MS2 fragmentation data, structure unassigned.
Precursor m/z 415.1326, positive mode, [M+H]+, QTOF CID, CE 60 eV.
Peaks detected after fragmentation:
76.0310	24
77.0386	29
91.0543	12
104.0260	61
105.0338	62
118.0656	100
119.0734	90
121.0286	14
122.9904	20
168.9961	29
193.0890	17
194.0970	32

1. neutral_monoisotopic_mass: 414.1249
2. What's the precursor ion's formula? C21H23N2O5S+
3. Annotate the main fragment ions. 119.0734 C8H9N+; 118.0656 C8H8N+; 105.0338 C7H5O+
4. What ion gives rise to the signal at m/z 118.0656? C8H8N+
5. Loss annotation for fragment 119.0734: C13H14NO5S
6. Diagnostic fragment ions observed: 105.0338 = benzoyl; 91.0543 = benzyl/tropylium; 77.0386 = phenyl
7. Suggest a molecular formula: C21H22N2O5S
8. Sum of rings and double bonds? 12
9. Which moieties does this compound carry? ester; amide; aniline nitrogen; sulfonamide; benzene ring; pyrrolidine
10. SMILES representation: O=C(OCC(=O)N1CCCC1)c1cccc(S(=O)(=O)N2CCc3ccccc32)c1
11. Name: 2-oxo-2-(pyrrolidin-1-yl)ethyl 3-(2,3-dihydro-1H-indole-1-sulfonyl)benzoate
